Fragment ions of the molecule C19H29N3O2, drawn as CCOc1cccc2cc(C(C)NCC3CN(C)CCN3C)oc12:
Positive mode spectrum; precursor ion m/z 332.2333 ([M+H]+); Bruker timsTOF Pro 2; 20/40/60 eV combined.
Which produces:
Tall (over 30%): [189.092 [C12H13O2+]]
Medium (5 to 30%): [161.061 [C10H9O2+]; 105.070 [C8H9+]; 133.066 [C9H9O+]; 332.234 [C19H30N3O2+]; 144.150 [C7H18N3+]; 115.055 [C9H7+]]
Short (up to 5%): [127.124 [C7H15N2+]]
